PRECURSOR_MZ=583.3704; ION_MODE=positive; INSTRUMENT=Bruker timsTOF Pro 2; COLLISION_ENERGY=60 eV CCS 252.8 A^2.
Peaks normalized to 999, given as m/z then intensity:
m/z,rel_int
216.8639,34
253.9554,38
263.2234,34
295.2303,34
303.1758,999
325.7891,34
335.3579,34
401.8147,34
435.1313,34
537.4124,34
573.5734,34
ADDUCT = [2M+Na]+
NEUTRAL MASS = 280.1899
FORMULA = C14H24N4O2
